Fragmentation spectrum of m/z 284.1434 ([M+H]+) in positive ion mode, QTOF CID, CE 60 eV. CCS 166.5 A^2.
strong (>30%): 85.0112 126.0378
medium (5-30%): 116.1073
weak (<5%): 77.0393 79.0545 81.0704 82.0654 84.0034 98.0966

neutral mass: 283.1354
precursor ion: C13H22N3O2S+
fragments: 126.0378 C6H8NS+, 116.1073 C6H14NO+, 98.0966 C6H12N+, 81.0704 C6H9+, 79.0545 C6H7+
formula: C13H21N3O2S
rdbe: 5
groups: alcohol, urea, piperidine, thiazole
smiles: Cc1nc(C(C)NC(=O)N2CCC(CO)CC2)cs1
name: 4-(hydroxymethyl)-N-[1-(2-methyl-1,3-thiazol-4-yl)ethyl]piperidine-1-carboxamide
